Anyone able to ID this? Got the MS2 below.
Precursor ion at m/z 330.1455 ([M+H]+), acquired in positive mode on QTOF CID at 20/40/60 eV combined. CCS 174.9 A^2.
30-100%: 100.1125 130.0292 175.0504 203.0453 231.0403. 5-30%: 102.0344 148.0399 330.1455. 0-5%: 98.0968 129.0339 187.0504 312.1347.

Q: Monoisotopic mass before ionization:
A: 329.1376
Q: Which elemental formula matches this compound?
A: C17H19N3O4
Q: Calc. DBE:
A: 10
Q: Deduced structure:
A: O=C(O)c1nn(CC(=O)N2CCCCCC2)c(=O)c2ccccc12
Q: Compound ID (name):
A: 3-[2-(azepan-1-yl)-2-oxoethyl]-4-oxo-3,4-dihydrophthalazine-1-carboxylic acid
